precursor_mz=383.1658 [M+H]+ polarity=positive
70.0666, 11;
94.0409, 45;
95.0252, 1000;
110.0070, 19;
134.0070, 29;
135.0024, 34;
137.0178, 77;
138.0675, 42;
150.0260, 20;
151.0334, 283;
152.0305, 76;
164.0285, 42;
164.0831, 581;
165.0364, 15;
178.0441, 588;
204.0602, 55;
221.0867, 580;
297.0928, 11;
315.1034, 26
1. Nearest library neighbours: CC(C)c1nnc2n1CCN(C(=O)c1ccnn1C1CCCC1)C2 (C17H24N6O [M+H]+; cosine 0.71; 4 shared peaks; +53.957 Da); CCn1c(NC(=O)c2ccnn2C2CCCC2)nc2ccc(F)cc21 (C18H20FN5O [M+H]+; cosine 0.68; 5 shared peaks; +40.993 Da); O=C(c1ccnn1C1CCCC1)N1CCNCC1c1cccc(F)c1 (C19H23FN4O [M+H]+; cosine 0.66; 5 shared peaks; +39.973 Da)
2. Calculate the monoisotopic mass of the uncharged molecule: 382.1576
3. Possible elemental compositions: C16H23FN6O2S (-0.5 ppm), C19H22N6OS (+2.5 ppm), C12H23FN6O7 (-7.1 ppm), C17H32Cl2N2OS (-7.1 ppm), C16H18N10O2 (-7.6 ppm); 97 CHNOPSFCl formulas within 10 ppm
4. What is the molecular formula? C19H22N6OS
5. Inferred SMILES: O=C(c1ccnn1C1CCCC1)N1CCN(c2ncnc3ccsc23)CC1
6. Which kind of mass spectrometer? Bruker timsTOF Pro 2
7. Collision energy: 60 eV
8. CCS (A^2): 194.0
